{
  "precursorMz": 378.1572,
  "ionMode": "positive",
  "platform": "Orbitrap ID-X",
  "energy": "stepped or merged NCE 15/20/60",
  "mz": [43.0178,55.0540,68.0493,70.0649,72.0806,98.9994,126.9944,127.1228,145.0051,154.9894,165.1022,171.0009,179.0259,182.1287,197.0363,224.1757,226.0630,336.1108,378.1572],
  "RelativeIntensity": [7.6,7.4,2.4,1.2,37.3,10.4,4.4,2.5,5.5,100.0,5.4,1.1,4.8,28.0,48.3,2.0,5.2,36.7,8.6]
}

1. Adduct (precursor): [M+H]+
2. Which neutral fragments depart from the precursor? C3H6 (propene) to 336.1108
3. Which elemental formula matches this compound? C19H24ClN3O3
4. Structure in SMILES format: CC(C)Oc1ccc(Cl)cc1C(=O)NC(c1nc(C2CC2)no1)C(C)C
5. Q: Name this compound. 5-chloro-N-[1-(3-cyclopropyl-1,2,4-oxadiazol-5-yl)-2-methylpropyl]-2-(propan-2-yloxy)benzamide
